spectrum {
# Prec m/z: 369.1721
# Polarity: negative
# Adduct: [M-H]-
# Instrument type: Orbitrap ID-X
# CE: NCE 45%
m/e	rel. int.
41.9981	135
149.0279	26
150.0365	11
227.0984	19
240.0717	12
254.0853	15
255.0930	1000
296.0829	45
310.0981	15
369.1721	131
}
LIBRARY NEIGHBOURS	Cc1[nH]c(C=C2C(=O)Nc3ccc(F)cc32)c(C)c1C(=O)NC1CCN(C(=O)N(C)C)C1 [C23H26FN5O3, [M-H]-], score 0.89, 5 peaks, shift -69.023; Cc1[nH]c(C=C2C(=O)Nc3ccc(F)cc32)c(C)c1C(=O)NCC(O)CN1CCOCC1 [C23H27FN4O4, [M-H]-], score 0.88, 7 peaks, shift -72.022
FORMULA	C20H23FN4O2
NAME	N-Desethyl Sunitinib
SMILES	CCNCCNC(=O)c1c(C)[nH]c(C=C2C(=O)Nc3ccc(F)cc32)c1C
